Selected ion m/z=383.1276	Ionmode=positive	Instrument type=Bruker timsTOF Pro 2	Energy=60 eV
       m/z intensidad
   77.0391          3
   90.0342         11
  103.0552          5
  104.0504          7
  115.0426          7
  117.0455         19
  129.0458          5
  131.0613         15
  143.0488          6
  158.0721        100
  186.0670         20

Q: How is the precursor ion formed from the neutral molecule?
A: [M+H]+
Q: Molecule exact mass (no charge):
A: 382.1197
Q: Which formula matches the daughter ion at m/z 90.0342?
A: C6H4N+
Q: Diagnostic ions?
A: 77.0391 = phenyl
Q: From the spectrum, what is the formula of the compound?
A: C20H19ClN4O2
Q: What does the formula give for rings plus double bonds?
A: 13
Q: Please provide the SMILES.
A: Cn1cnc(-c2ccc(C(=O)N3CCOC(c4ccccc4Cl)C3)cc2)n1
